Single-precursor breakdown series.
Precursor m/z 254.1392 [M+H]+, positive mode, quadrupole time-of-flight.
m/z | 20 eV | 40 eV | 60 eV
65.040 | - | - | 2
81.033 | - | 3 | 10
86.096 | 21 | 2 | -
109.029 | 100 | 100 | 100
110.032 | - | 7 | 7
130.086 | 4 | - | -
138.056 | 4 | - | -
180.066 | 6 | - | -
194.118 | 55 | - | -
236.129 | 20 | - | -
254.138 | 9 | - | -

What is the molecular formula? C13H19NO4
Structure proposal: Cc1ccoc1C(=O)N(CCC(=O)O)CC(C)C
Give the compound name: 3-[1-(3-methylfuran-2-yl)-N-(2-methylpropyl)formamido]propanoic acid
